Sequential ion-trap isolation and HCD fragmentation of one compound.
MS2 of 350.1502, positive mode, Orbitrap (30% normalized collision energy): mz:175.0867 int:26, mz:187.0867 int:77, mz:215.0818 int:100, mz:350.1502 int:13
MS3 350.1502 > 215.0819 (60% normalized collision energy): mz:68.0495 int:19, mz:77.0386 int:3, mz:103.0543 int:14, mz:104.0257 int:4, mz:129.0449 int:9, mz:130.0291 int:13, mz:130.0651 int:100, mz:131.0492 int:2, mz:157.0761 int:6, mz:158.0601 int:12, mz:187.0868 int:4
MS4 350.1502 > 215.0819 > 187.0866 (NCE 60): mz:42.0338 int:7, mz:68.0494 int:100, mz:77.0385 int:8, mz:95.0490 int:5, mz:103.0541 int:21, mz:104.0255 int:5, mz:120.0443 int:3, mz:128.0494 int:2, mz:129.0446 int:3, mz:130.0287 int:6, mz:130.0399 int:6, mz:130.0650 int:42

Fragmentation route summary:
C20H20N3O3+ -(C8H9NO)-> C12H11N2O2+ -(CO)-> C11H11N2O+
adduct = [M+H]+
formula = C20H19N3O3
smiles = CCc1nc(OCC(=O)Nc2cccc(C(C)=O)c2)c2ccccc2n1
